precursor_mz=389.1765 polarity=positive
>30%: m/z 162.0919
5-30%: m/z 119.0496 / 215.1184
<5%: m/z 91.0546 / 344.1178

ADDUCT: [M+H]+
CANDIDATE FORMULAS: C23H21FN4O (-1.8 ppm), C18H24N6O2S (+2.8 ppm), C14H30ClFN4O3S (-4.9 ppm), C15H20N10O3 (-7.1 ppm), C15H26Cl2N8 (+9.0 ppm); 102 CHNOPSFCl formulas within 10 ppm
FORMULA: C18H24N6O2S
PRECURSOR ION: C18H25N6O2S+
FRAGMENTS: 215.1184 C13H15N2O+; 162.0919 C10H12NO+; 119.0496 C8H7O+
DIAGNOSTIC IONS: 91.0546 = benzyl/tropylium
SMILES: CN(C)Cc1ccccc1C(=O)N1CCN(CC(=O)Nc2nncs2)CC1
INSTRUMENT: Bruker timsTOF Pro 2
COLLISION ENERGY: 40 eV
CCS: 186.7
